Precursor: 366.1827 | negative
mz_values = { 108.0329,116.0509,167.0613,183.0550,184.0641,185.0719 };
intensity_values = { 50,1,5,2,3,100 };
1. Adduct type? [M-H]-
2. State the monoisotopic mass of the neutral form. 367.1896
3. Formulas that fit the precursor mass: C21H25N3O3 (+1.0 ppm), C14H31ClN5O2P (-1.1 ppm), C13H26F5N3O3 (+1.5 ppm), C11H26FN9O2S (-3.9 ppm), C16H31FNO5P (-6.6 ppm); 48 CHNOPSFCl formulas within 10 ppm
4. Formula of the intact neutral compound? C21H25N3O3
5. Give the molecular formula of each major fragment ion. 185.0719 C11H9N2O-, 167.0613 C11H7N2-, 108.0329 C5H4N2O-
6. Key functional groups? amide; benzene ring; pyridine; piperidine
7. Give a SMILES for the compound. CC(=O)N1CCC(CCC(=O)Nc2cnccc2Oc2ccccc2)CC1
8. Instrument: Bruker timsTOF Pro 2
9. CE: 60 eV
10. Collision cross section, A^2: 193.0
